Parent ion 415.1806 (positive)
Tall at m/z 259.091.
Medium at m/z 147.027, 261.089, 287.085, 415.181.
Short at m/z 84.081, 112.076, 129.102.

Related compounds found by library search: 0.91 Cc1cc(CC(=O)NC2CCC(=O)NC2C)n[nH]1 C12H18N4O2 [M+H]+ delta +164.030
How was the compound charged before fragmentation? [M+H]+
Molecular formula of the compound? C21H26N4O3S
Assign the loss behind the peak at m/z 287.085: C6H12N2O
Identify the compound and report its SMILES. CC1(C(N)=O)CCN(C(=O)Cc2sc(N3CCOCC3)nc2-c2ccccc2)C1
Which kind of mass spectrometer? Bruker timsTOF Pro 2
Which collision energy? 40 eV
Collision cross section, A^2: 205.9
